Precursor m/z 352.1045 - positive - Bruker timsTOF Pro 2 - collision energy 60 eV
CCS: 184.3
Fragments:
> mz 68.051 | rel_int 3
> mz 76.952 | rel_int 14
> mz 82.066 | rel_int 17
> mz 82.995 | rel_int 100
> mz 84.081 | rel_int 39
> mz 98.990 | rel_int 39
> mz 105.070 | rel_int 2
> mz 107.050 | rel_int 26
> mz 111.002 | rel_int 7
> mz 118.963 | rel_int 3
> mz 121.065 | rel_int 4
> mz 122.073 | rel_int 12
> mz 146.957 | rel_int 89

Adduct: [M+H]+
Formula: C17H21NO3S2
Smiles: Cc1ccc(OC2CCN(S(=O)(=O)c3ccsc3)CC2)cc1C
